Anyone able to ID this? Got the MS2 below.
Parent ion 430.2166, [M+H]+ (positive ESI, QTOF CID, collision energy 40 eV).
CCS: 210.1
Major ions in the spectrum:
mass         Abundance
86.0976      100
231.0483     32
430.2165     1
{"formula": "C23H31N3O3S", "smiles": "CCN(CC)CC(=O)N1CCN(C(=O)c2cc(-c3ccc(OC)cc3)c(C)s2)CC1", "name": "2-(diethylamino)-1-{4-[4-(4-methoxyphenyl)-5-methylthiophene-2-carbonyl]piperazin-1-yl}ethan-1-one"}
